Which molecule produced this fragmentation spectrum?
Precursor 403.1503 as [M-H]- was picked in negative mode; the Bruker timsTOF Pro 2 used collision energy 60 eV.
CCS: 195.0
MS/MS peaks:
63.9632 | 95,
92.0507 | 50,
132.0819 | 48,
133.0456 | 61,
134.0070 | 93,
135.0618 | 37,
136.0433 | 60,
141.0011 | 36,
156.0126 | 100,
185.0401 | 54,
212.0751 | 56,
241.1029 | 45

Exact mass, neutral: 404.1570. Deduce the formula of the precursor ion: C21H24FN2O3S-. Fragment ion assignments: 156.0126 C6H6NO2S-; 134.0070 C7H4NS-; 63.9632 O2S-. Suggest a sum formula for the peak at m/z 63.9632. O2S-. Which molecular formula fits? C21H25FN2O3S. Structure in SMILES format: CC(C)(C)NS(=O)(=O)c1ccccc1CNC(=O)C1CC1c1ccc(F)cc1.
